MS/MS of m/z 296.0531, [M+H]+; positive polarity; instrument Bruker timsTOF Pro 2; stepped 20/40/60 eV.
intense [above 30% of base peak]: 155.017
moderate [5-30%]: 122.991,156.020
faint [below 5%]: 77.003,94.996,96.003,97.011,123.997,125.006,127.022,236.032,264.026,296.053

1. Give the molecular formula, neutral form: C12H13N3O2S2
2. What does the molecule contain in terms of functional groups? ester, methoxy, thioether, thiophene
3. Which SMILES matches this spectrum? COC(=O)c1cc(CSc2nnc(C3CC3)[nH]2)cs1
